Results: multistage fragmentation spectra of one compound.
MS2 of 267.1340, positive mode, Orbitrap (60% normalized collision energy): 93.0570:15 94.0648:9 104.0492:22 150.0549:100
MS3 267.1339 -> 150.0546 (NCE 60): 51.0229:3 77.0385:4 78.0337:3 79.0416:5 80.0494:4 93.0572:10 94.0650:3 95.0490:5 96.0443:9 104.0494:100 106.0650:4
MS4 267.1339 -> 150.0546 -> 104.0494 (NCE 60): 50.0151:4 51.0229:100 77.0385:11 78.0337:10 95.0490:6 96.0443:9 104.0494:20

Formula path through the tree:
C13H19N2O4+ -(C5H11NO2)-> C8H8NO2+ -(CH2O2)-> C7H6N+
{"adduct": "[M+H]+", "formula": "C13H18N2O4", "smiles": "CC(C)(C)OC(=O)NC(Cc1ccncc1)C(=O)O"}
